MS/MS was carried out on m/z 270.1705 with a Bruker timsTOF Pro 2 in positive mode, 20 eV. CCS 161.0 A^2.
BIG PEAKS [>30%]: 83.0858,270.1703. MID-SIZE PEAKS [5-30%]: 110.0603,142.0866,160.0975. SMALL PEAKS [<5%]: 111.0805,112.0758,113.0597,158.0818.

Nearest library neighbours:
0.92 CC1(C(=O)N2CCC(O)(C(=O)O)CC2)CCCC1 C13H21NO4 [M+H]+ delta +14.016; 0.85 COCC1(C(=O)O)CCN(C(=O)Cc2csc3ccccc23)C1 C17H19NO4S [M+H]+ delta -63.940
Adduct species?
[M+H]+
Candidate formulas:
C14H23NO4 (+1.9 ppm), C15H19N5 (-3.1 ppm), C9H24ClN5O2 (+5.1 ppm); 11 CHNOPSFCl formulas within 10 ppm
Give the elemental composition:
C14H23NO4
Major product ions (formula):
160.0975 C7H14NO3+, 142.0866 C7H12NO2+, 111.0805 C7H11O+, 110.0603 C6H8NO+, 83.0858 C6H11+
What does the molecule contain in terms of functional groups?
carboxylic acid; amide; methoxy; pyrrolidine
2D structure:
COCC1(C(=O)O)CCN(C(=O)C2(C)CCCC2)C1
Q: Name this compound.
3-(methoxymethyl)-1-(1-methylcyclopentanecarbonyl)pyrrolidine-3-carboxylic acid
